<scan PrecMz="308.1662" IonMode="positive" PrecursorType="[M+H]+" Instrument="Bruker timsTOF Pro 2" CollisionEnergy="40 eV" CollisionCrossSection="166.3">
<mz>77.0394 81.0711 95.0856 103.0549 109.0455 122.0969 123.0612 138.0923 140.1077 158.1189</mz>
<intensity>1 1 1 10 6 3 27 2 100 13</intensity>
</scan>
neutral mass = 307.1584
precursor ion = C17H23FNO3+
diagnostic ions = 109.0455 = fluorobenzyl
formula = C17H22FNO3
smiles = O=C(O)CCC1CCCCN1C(=O)CCc1ccccc1F
